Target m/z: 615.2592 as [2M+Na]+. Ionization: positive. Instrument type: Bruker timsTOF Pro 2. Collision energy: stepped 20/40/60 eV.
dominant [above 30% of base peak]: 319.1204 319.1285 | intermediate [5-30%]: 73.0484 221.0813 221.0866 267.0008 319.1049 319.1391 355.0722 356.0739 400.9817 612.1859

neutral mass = 296.1348
formula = C12H19F3N2O3
name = N-[1-(2-ethoxyacetyl)-6-(trifluoromethyl)piperidin-3-yl]acetamide
smiles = CCOCC(=O)N1CC(NC(C)=O)CCC1C(F)(F)F
